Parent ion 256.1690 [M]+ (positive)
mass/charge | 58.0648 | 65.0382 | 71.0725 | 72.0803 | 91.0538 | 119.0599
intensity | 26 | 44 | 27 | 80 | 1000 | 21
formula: C17H22NO+
diagnostic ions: 91.0538 = benzyl/tropylium, 58.0648 = dimethyliminium
groups: quaternary ammonium, benzene ring
smiles: C[N+](C)(CCOc1ccccc1)Cc1ccccc1
name: Bephenium
instrument: Orbitrap ID-X
collision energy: NCE 60%
